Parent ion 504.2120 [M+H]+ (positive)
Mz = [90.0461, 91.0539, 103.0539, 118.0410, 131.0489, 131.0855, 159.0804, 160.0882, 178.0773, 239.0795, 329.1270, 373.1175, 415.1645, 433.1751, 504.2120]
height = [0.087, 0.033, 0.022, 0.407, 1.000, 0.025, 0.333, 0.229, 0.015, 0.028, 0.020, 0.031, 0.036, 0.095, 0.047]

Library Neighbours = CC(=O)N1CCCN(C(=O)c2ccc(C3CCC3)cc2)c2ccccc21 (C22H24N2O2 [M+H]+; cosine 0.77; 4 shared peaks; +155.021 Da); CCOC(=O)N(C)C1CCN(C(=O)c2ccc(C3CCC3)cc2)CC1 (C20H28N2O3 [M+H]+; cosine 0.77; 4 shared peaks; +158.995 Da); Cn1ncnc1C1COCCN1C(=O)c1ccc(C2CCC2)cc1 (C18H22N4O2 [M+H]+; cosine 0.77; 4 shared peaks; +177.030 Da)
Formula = C26H28F3N3O4
Name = glucagon receptor antagonists-4
Smiles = CCCC(Oc1cc(C)c(-n2cc(C(F)(F)F)cn2)c(C)c1)c1ccc(C(=O)NCCC(=O)O)cc1
Instrument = Orbitrap ID-X
Collision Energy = merged NCE 20/30/60
